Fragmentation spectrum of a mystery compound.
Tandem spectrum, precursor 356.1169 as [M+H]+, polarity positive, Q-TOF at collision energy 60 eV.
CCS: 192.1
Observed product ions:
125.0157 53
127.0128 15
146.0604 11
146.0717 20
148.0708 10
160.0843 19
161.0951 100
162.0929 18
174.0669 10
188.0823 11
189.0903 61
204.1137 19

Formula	C19H18ClN3O2
Smiles	COc1cccc(-c2cc(NC(=O)Cc3ccc(Cl)cc3)n(C)n2)c1
